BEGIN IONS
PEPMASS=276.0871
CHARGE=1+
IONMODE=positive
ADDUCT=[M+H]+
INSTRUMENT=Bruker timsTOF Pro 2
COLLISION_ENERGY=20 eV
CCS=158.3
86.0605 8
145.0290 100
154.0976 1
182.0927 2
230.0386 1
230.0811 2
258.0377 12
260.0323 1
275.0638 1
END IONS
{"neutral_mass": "275.0794", "precursor_ion": "C14H14NO5+", "fragments": "145.0290 C9H5O2+, 86.0605 C4H8NO+", "formula": "C14H13NO5", "rdbe": "9", "smiles": "O1CCN(C(=O)c2coc3ccccc23)C(C(=O)O)C1", "name": "4-(1-benzofuran-3-carbonyl)morpholine-3-carboxylic acid"}
